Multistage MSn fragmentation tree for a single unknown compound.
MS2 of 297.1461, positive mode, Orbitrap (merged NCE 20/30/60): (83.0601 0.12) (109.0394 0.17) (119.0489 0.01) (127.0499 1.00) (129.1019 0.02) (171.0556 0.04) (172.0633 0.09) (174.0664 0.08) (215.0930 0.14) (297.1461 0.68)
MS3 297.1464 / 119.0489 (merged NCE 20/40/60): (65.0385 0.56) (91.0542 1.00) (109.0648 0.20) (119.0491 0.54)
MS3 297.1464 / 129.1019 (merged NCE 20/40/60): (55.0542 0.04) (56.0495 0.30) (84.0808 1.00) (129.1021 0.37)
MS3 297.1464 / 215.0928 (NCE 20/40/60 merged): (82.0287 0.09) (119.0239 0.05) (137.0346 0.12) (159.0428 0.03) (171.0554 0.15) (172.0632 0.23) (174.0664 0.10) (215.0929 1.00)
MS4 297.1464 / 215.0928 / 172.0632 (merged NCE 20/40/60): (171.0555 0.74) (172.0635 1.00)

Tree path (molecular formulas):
C15H17N6O+, minus C4H6N2 gives C11H11N4O+, minus CH3N2 gives C10H8N2O+
What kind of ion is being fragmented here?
[M+H]+
Which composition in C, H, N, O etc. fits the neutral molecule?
C15H16N6O
What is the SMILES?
Cc1cc(C)n(-c2ccc(NC(=O)c3cn(C)cn3)cn2)n1
